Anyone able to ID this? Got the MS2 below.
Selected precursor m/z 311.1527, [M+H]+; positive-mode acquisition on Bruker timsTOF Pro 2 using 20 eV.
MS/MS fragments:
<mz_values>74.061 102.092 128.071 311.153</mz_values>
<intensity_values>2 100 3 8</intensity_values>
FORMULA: C16H23ClN2O2
GROUPS: urea; benzene ring; aryl chloride
SMILES: CC(C)(CNC(=O)N1CCCOCC1)c1ccccc1Cl
NAME: N-[2-(2-chlorophenyl)-2-methylpropyl]-1,4-oxazepane-4-carboxamide
